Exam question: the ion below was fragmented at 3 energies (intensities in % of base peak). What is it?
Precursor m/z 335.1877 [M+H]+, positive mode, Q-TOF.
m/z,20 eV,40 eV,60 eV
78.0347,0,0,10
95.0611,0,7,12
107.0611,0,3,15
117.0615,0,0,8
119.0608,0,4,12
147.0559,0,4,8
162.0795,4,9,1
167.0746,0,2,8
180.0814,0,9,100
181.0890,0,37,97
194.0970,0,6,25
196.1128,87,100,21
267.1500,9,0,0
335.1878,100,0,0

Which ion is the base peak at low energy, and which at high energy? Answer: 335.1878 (C20H23N4O+) and 180.0814 (C13H10N+), respectively.
1. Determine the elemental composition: C20H22N4O
2. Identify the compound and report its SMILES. Cc1ccc(CC(NC(=O)C(C)n2cccn2)c2ccccn2)cc1
